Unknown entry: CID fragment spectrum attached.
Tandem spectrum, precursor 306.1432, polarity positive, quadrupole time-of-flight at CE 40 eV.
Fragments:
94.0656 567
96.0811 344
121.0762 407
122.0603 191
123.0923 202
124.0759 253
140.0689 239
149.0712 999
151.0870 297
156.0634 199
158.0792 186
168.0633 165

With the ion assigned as [M+H]+, the free molecule has mass 306.1432 - 1.0073 = 305.1359.
Q: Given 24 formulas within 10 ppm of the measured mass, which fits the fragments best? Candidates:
C14H22F2NO2P +1.0 ppm, 100%
C9H20N7O3P -2.0 ppm, 100%
C13H18F3N3O2 +2.7 ppm, 100%
C11H15N9O2 +3.5 ppm, 100%
Although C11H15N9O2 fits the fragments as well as C13H18F3N3O2 does, the formula is C13H18F3N3O2 (+2.7 ppm, RDBE 5).
Formulas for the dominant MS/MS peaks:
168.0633 C6H9F3NO+, loss of C7H10N2O
158.0792 C5H11F3NO+, loss of C8H8N2O
156.0634 C5H9F3NO+, loss of C8H10N2O
151.0870 C8H11N2O+, loss of C5H8F3NO
149.0712 C8H9N2O+, loss of C5H10F3NO
140.0689 C5H9F3N+, loss of C8H10N2O2
121.0762 C7H9N2+, loss of C6H10F3NO2
Each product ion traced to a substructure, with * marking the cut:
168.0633 *C(=O)N(CC)CC(*)C(F)(F)F
158.0792 *N(CC)CC(O)C(F)(F)F
156.0634 *N(CC)CC(O)C(F)(F)F
151.0870 *C(=O)c1cncnc1C(C)C
We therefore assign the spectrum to CCN(CC(O)C(F)(F)F)C(=O)c1cncnc1C(C)C, a compound of formula C13H18F3N3O2.
